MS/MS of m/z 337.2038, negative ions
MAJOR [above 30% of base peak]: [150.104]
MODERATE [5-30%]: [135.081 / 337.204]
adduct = [M-H]-
candidate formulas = C20H26N4O (+1.2 ppm), C15H26F4N4 (+5.1 ppm), C14H31ClN4O3 (+7.7 ppm); 26 CHNOPSFCl formulas within 10 ppm
formula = C20H26N4O
groups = amide; tertiary amine; benzene ring; pyrrolidine; pyrimidine
smiles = CC(C)(C)c1ncc(NC(=O)C2CCCN2Cc2ccccc2)cn1
instrument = Bruker timsTOF Pro 2
collision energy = 40 eV
ccs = 195.9
